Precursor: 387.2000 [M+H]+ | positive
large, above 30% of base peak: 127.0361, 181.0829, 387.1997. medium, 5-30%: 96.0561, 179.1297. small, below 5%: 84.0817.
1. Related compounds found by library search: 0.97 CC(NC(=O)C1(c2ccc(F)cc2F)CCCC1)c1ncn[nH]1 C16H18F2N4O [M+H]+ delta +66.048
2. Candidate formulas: C13H31N4O7P (-0.8 ppm), C21H24F2N4O (+2.3 ppm), C22H33Cl2F (-4.2 ppm), C15H29ClF2N4O3 (+8.0 ppm), C13H32ClN6O3P (-9.0 ppm); 80 CHNOPSFCl formulas within 10 ppm
3. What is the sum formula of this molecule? C21H24F2N4O
4. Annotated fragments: 181.0829 C11H11F2+; 179.1297 C9H15N4+; 127.0361 C7H5F2+
5. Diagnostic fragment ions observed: 84.0817 = tetrahydropyridinium (piperidine type)
6. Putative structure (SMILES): O=C(N1CCC(Nc2cccnn2)CC1)C1(c2ccc(F)cc2F)CCCC1
7. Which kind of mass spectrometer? Bruker timsTOF Pro 2
8. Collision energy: 20/40/60 eV combined
9. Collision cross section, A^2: 184.1
